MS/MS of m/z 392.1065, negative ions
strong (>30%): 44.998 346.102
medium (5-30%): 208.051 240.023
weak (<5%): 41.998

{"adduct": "[M+HCOO]-", "formula": "C20H17N3OS", "fragments": "346.102 C20H16N3OS-; 240.023 C12H6N3OS-", "neutral_losses": "CH2O2 (formic acid from the adduct) to 346.102", "smiles": "Cc1ccc(C(=O)Nc2cccc(-c3cn4ccsc4n3)c2)cc1C", "instrument": "Orbitrap ID-X, MSn scans merged into one pseudo-MS2", "collision_energy": "stepped or merged NCE 15/20/40/60"}
